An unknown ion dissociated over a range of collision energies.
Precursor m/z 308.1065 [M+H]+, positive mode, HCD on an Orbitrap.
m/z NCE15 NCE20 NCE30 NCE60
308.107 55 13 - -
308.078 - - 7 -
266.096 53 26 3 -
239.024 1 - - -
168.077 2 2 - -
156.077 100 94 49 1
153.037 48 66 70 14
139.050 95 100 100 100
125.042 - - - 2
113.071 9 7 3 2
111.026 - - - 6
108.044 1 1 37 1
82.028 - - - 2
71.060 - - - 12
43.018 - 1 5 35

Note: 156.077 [C6H10N3O2+] is the top peak at low CE, replaced by 139.050 [C6H7N2O2+] once the energy is high.
So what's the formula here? C14H17N3O3S. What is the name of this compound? N-(2-(5-acetylthiophen-2-yl)ethyl)-3-methoxy-1-methyl-1H-pyrazole-4-carboxamide. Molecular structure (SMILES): COc1nn(C)cc1C(=O)NCCc1ccc(C(C)=O)s1.
